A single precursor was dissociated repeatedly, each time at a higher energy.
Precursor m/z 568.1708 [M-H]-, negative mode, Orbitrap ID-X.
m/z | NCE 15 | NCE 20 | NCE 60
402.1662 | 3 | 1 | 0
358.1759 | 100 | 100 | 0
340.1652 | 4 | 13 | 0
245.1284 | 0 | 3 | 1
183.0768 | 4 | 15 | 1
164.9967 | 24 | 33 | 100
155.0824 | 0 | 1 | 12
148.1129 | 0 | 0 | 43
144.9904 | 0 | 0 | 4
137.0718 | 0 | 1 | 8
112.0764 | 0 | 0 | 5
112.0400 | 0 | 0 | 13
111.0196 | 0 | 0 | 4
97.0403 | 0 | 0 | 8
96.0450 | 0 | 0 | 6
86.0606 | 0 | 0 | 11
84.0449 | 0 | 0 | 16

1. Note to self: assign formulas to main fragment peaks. 183.0768 C8H11N2O3-, 164.9967 C6HF4O-, 155.0824 C7H11N2O2-, 148.1129 C10H14N-, 112.0400 C5H6NO2-, 86.0606 C4H8NO-, 84.0449 C4H6NO-
2. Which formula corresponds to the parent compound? C26H27F4N3O7
3. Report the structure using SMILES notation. c1(F)c(F)cc(F)c(F)c1OCC(=O)C(CC(=O)O)NC(=O)C(C)NC(=O)C(=O)Nc1ccccc1C(C)(C)C
4. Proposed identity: Emricasan
